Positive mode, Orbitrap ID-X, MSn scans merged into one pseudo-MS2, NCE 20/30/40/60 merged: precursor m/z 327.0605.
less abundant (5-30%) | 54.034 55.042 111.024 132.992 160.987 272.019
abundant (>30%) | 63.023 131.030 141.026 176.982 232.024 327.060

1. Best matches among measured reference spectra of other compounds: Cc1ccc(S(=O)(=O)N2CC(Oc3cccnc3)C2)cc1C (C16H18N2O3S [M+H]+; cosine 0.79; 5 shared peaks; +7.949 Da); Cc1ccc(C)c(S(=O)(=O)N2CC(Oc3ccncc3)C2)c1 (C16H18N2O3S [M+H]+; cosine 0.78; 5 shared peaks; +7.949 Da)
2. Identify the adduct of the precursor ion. [M+H]+
3. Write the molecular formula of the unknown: C14H12F2N2O3S
4. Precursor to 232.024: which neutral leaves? C5H5NO
5. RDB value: 9
6. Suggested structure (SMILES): O=S(=O)(c1cc(F)cc(F)c1)N1CC(Oc2ccncc2)C1
